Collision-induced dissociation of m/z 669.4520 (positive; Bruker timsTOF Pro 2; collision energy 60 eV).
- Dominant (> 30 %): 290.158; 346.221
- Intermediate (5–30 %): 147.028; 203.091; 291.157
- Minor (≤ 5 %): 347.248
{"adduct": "[2M+Na]+", "neutral_mass": "323.2321", "precursor_ion": "C32H58N10NaO4+", "fragments": "346.221 C16H29N5NaO2+; 290.158 C12H21N5NaO2+; 147.028 C4H4N4NaO+", "formula": "C16H29N5O2", "rdbe": "5", "groups": "urea, pyrrolidine", "smiles": "CC(C)COC1CCN(C(=O)NCc2ncnn2C(C)(C)C)C1"}
